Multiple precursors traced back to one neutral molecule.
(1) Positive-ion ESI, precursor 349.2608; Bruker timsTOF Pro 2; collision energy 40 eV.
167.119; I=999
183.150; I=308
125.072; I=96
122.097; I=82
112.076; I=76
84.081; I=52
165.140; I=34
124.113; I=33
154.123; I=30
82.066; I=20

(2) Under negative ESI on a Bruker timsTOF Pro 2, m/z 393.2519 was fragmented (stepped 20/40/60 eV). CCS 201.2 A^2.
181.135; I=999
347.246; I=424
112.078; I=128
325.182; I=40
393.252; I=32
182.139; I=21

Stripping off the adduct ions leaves 348.2535 from 349.2608 as [M+H]+; 348.2537 from 393.2519 as [M+HCOO]-.
formula: C19H32N4O2
fragments: from the [M+H]+ precursor, 183.150 C10H19N2O+; 167.119 C9H15N2O+; 125.072 C6H9N2O+; 122.097 C8H12N+; 112.076 C6H10NO+
smiles: C1C(C(=O)NCC2CC2)CCCN1C(=O)NCC1CCN(C2CC2)C1
